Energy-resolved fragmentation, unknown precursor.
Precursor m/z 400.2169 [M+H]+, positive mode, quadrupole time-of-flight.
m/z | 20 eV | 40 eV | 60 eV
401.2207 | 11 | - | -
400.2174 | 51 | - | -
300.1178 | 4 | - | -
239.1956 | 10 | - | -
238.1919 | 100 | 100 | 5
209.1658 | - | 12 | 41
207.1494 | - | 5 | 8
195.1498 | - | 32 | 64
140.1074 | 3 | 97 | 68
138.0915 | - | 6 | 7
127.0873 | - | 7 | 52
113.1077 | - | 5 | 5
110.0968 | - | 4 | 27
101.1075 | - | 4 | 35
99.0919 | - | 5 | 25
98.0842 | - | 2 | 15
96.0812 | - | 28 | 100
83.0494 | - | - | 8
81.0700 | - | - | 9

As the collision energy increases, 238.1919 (C13H24N3O+) gives way to 96.0812 (C6H10N+) as the dominant ion.
FORMULA	C21H29N5OS
NAME	1-(4-methylpiperazin-1-yl)-2-{1-[(5-phenyl-1,3,4-thiadiazol-2-yl)methyl]piperidin-4-yl}ethan-1-one
SMILES	N1(Cc2nnc(-c3ccccc3)s2)CCC(CC(=O)N2CCN(C)CC2)CC1
